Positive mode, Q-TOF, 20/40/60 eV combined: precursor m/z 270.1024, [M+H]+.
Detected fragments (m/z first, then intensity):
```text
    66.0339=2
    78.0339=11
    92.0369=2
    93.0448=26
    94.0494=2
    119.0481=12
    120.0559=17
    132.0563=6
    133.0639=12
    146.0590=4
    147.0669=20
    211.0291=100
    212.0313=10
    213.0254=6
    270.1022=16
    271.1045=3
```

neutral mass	269.0946
precursor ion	C10H16N5O2S+
formula	C10H15N5O2S
groups	sulfonamide; pyridine
smiles	CCN(C)S(=O)(=O)NCc1nnc2ccccn12
